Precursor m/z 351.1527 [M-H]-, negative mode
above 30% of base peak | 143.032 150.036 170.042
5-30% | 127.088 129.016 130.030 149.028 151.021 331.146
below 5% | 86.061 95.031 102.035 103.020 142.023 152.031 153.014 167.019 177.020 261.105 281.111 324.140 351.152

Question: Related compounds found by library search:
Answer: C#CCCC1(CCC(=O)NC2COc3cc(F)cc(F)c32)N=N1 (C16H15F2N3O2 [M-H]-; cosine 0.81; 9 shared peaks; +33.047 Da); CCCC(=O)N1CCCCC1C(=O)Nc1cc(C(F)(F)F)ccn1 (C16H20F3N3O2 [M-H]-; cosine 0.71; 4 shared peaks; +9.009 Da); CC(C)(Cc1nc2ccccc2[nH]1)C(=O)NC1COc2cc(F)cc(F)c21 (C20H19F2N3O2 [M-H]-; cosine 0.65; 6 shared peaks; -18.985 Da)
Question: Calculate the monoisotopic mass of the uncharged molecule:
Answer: 352.1598
Question: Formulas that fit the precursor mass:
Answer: C18H22F2N2O3 (+0.4 ppm), C15H29ClN2O3S (+3.5 ppm), C16H27F2O4P (-4.3 ppm), C26H21F (-7.8 ppm), C15H26F2N2O3S (-9.2 ppm); 57 CHNOPSFCl formulas within 10 ppm
Question: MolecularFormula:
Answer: C18H22F2N2O3
Question: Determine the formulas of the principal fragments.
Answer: 331.146 C18H20FN2O3-, 170.042 C8H6F2NO-, 150.036 C8H5FNO-, 143.032 C7H5F2O-, 129.016 C6H3F2O-
Question: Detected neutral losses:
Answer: FH (hydrogen fluoride) to 331.146
Question: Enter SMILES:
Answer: CCCC(=O)N1CCC(C(=O)NC2COc3cc(F)cc(F)c32)CC1
Question: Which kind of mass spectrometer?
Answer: Bruker timsTOF Pro 2
Question: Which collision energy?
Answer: 40 eV
Question: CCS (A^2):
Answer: 183.4
